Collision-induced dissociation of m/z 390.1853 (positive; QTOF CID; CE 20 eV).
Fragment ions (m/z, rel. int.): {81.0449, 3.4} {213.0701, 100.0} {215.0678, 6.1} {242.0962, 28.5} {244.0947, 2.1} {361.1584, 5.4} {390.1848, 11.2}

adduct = [M+H]+
formula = C20H27N3O3S
groups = sulfone, secondary amine, benzene ring, pyrazole
smiles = CC1(n2cc(CNCC3CCOC3c3ccccc3)cn2)CCS(=O)(=O)C1
